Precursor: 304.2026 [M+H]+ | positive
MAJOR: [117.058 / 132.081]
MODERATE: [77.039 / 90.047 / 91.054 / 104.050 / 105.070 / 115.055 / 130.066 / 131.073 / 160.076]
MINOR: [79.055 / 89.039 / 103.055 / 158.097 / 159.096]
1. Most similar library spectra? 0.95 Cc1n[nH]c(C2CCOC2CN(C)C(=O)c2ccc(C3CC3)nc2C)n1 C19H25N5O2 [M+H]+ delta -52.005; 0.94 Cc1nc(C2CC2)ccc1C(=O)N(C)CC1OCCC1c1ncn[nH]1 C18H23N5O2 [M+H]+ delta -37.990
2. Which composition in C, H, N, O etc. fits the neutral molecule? C17H25N3O2
3. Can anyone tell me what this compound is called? 6-cyclopropyl-2-methyl-N-[1-(morpholin-4-yl)propan-2-yl]pyridine-3-carboxamide
4. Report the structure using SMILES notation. C1CC1c1ccc(C(=O)NC(C)CN2CCOCC2)c(C)n1
5. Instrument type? Bruker timsTOF Pro 2
6. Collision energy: 60 eV
